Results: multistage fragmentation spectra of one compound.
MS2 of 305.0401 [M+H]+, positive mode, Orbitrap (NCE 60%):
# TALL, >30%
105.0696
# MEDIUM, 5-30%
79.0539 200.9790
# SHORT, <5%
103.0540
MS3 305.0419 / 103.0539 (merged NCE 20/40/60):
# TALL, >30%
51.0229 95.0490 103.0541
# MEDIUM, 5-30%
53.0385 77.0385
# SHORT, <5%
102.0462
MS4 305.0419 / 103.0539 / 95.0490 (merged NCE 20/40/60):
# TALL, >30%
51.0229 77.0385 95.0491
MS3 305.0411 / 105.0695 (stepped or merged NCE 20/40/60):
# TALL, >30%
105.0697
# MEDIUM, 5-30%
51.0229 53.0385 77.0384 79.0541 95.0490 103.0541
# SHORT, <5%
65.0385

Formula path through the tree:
C14H13N2O2S2+, minus C6H6N2O2S2 gives C8H7+
C14H13N2O2S2+, minus C6H4N2O2S2 gives C8H9+
So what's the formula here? C14H12N2O2S2. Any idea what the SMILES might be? Cc1ccc(CSc2nc3[nH]c(O)cc(=O)c3s2)cc1.
